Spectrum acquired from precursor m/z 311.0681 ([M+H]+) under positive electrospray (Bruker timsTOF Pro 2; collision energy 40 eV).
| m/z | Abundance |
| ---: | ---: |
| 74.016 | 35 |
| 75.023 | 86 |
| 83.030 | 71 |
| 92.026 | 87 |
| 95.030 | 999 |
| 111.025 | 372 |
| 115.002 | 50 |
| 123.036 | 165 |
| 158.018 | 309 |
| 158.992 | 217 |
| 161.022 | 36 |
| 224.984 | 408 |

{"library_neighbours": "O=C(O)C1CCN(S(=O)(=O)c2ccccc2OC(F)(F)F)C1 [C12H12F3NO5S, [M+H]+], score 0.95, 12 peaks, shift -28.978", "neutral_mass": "310.0599", "formula": "C11H13F3N2O3S", "precursor_ion": "C11H14F3N2O3S+", "smiles": "NC1CCN(S(=O)(=O)c2ccccc2OC(F)(F)F)C1"}
